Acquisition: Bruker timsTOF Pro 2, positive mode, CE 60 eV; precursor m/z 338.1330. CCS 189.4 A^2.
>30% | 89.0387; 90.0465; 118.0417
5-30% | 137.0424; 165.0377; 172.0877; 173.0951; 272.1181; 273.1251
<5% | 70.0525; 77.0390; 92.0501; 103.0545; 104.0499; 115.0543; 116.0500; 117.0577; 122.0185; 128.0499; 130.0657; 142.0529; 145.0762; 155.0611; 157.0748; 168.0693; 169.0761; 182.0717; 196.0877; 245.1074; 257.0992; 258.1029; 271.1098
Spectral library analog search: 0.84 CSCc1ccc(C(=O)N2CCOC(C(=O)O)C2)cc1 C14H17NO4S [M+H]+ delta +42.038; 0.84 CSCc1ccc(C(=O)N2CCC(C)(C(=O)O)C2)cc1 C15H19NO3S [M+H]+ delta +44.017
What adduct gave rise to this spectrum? [M+H]+
Which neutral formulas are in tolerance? C10H19F4N3O5 (-1.1 ppm), C19H19N3OS (+2.5 ppm), C16H15N7O2 (-8.9 ppm), C18H18F3NO2 (-9.6 ppm); 59 CHNOPSFCl formulas within 10 ppm
Chemical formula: C19H19N3OS
Fragment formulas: 172.0877 C10H10N3+; 90.0465 C7H6+; 89.0387 C7H5+
Structure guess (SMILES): CSCc1ccc(C(=O)Nc2nn(-c3ccccc3)cc2C)cc1
